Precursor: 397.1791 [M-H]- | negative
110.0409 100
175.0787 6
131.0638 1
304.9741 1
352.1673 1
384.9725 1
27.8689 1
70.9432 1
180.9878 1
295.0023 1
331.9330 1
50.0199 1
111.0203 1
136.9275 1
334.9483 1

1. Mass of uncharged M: 398.1867
2. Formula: C20H23FN6O2
3. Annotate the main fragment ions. 110.0409 C6H5FN-
4. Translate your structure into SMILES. c1cc(NC(=O)NC2CCN(Cc3cc(-c4cnn(C)c4C)no3)C2)ccc1F
5. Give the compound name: 3-(1-{[3-(1,5-dimethyl-1H-pyrazol-4-yl)-1,2-oxazol-5-yl]methyl}pyrrolidin-3-yl)-1-(4-fluorophenyl)urea
6. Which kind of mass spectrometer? Bruker timsTOF Pro 2
7. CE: 40 eV
8. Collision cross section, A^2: 192.9
